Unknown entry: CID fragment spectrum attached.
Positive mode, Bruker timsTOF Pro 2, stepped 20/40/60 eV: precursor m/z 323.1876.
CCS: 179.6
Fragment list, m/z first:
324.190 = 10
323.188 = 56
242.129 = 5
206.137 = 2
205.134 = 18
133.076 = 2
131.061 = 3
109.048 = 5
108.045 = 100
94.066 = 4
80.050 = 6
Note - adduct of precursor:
[M+H]+
So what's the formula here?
C19H22N4O
Deduced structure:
Cn1cccc1C(=O)N1CCCC(Cn2cnc3ccccc32)C1
